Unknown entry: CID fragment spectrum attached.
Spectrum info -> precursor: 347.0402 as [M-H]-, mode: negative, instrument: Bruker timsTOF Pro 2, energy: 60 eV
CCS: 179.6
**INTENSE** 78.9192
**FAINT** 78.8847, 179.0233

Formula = C16H17BrN2O2
Smiles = CC(C)OCc1cccc(NC(=O)c2ncccc2Br)c1
